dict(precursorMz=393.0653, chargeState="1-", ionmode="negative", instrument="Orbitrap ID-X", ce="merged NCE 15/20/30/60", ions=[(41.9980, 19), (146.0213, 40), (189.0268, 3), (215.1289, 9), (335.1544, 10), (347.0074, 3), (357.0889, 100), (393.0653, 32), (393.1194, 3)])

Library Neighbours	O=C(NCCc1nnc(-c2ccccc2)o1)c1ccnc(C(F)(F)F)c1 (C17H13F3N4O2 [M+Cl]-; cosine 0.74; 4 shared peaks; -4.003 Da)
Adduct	[M+Cl]-
Formula	C16H17F3N2O2S
Precursor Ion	C16H17ClF3N2O2S-
Fragments	357.0889 C16H16F3N2O2S-, 41.9980 CNO-
Diagnostic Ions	41.9980 = cyanate
Smiles	O=C(NCCC(CCO)c1cccs1)c1ccc(C(F)(F)F)nc1
